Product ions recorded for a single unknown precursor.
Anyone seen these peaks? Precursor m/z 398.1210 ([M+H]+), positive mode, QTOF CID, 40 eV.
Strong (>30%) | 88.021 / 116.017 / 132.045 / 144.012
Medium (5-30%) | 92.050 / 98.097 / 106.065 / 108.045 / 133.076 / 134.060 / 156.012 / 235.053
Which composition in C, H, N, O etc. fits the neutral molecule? C17H23N3O4S2. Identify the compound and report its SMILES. CC1CCN(S(=O)(=O)c2ccc(NC(=O)CN3CSCC3=O)cc2)CC1.
